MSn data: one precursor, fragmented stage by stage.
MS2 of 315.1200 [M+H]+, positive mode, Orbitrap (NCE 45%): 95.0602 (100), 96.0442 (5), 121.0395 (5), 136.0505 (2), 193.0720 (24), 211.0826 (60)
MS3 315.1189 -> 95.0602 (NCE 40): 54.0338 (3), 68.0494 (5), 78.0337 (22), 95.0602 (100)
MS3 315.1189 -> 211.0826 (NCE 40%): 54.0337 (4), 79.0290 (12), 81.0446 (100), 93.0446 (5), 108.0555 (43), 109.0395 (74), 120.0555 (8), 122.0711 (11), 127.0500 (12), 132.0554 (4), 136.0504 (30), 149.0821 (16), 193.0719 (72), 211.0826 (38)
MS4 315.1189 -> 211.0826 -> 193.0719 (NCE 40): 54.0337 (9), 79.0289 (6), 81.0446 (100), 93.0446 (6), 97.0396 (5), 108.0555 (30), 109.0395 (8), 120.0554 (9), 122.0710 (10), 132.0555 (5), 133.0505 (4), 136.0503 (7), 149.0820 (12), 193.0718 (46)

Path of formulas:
C14H15N6O3+ -(C9H8N4O3)-> C5H7N2+
What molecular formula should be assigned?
C14H14N6O3
Give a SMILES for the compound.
Cn1c(=O)c2c(ncn2CC(=O)Nc2ccncc2)n(C)c1=O
